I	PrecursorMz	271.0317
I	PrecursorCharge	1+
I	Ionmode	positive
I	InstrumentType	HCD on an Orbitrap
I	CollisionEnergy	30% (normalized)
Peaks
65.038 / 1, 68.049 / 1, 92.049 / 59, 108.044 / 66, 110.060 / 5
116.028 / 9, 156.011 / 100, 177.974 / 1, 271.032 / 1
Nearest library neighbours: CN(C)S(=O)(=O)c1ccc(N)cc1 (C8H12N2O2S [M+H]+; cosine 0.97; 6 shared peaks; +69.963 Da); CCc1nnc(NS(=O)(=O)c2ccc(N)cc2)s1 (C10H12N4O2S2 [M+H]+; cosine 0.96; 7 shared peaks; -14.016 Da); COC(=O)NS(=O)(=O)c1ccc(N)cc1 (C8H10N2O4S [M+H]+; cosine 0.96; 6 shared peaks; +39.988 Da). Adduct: [M+H]+. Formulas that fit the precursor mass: C9H10N4O2S2 (-0.3 ppm), C9H16ClO3PS (-0.8 ppm), C14H4F2N2O2 (+1.3 ppm), C16H8ClFO (-1.3 ppm), C11H8ClF5 (+3.5 ppm); 23 CHNOPSFCl formulas within 5 ppm. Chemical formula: C9H10N4O2S2. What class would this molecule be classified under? Benzenoids > Benzene and substituted derivatives > Benzenesulfonamides. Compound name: sulfamethizole. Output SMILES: c1(NS(=O)(=O)c2ccc(N)cc2)nnc(C)s1.
